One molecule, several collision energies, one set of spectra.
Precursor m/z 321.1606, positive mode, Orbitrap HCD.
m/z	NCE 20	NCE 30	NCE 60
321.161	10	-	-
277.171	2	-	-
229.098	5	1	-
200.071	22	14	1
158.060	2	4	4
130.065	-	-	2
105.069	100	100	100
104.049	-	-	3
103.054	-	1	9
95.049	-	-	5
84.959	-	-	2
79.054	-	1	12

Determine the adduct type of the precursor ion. [M+H]+. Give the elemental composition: C20H20N2O2. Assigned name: N-[(2-METHYLPHENYL)METHYL]-3-(3-PHENYL-1,2-OXAZOL-4-YL)PROPANAMIDE. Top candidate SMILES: Cc1ccccc1CNC(=O)CCc1conc1-c1ccccc1.
